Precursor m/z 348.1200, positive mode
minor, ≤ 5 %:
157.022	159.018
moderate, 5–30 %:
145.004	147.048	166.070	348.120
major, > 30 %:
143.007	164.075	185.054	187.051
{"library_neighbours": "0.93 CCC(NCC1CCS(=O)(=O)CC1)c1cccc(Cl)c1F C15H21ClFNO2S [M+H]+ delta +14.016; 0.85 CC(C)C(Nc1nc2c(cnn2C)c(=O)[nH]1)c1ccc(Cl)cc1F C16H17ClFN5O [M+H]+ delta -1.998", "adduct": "[M+H]+", "neutral_mass": "347.1122", "candidate_formulas": "C16H23ClFNO2S (+1.5 ppm), C15H23FNO3PS (+2.0 ppm), C16H18ClN5O2 (-6.3 ppm), C8H20Cl2FN9O (-7.1 ppm), C11H15F2N7O4 (-7.6 ppm); 75 CHNOPSFCl formulas within 10 ppm", "formula": "C16H23ClFNO2S", "rdbe": "5", "smiles": "CC(C)C(NCC1CCS(=O)(=O)CC1)c1ccc(Cl)cc1F", "name": "4-({[1-(4-chloro-2-fluorophenyl)-2-methylpropyl]amino}methyl)-1lambda6-thiane-1,1-dione", "instrument": "Bruker timsTOF Pro 2", "collision_energy": "20 eV", "ccs": "179.7"}
